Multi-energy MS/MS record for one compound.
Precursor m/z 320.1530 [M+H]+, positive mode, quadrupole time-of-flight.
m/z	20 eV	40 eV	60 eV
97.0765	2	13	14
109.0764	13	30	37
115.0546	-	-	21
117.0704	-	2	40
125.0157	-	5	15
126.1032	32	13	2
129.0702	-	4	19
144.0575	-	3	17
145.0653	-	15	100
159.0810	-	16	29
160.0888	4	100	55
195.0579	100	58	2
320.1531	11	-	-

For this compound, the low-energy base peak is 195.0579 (C11H12ClO+) and the high-energy base peak is 145.0653 (C10H9O+).
FRAGMENTS: 195.0579 C11H12ClO+, 159.0810 C11H11O+, 145.0653 C10H9O+, 129.0702 C10H9+, 126.1032 C6H12N3+, 125.0157 C7H6Cl+, 117.0704 C9H9+, 115.0546 C9H7+
FORMULA: C17H22ClN3O
SMILES: COc1ccc(Cl)c2c1CCCC2NCc1cc(C)nn1C
